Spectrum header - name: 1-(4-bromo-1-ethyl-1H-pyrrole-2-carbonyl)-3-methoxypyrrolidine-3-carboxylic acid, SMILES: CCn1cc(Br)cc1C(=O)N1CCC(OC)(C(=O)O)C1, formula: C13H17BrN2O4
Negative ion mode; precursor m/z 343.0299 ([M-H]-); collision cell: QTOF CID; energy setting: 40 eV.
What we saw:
78.9191 : 7%; 143.9454 : 100%; 186.9513 : 19%; 271.0091 : 16%
